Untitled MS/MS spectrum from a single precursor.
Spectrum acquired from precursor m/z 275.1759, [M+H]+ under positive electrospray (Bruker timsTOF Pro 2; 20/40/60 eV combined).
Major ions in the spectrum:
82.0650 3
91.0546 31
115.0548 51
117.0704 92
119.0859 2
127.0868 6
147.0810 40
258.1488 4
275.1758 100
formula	C16H22N2O2
smiles	C1C(CC(N)=O)CCN1Cc1cccc2c1CCOC2
name	2-{1-[(3,4-dihydro-1H-2-benzopyran-5-yl)methyl]pyrrolidin-3-yl}acetamide
